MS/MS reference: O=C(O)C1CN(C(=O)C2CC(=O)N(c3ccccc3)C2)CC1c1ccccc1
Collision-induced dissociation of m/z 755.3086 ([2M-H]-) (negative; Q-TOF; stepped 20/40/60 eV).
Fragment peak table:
98.0254(66) C4H4NO2-, 190.0878(24) C11H12NO2-, 228.1038(296) C14H14NO2-, 377.1517(999) C22H21N2O4-
Collision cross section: 272.7
